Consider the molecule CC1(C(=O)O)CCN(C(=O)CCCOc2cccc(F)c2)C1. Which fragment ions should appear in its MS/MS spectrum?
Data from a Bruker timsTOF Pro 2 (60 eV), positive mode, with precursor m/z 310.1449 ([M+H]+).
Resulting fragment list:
82.066 : 21 C5H8N+, 84.082 : 100 C5H10N+, 92.051 : 6, 98.062 : 7 C5H8NO+, 110.061 : 7, 112.077 : 12 C6H10NO+, 128.072 : 10 C6H10NO2+, 198.113 : 14
CCS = 174.0
